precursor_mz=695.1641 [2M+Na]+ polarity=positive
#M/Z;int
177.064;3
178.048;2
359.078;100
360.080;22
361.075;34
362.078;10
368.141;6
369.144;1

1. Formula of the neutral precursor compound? C16H17ClN2O4
2. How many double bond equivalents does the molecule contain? 9
3. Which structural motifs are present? carboxylic acid; amide; benzene ring; aryl chloride
4. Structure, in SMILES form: CC(C)c1ocnc1C(=O)NC(CC(=O)O)c1ccccc1Cl
5. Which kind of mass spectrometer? Bruker timsTOF Pro 2
6. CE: stepped 20/40/60 eV
7. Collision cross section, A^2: 256.6
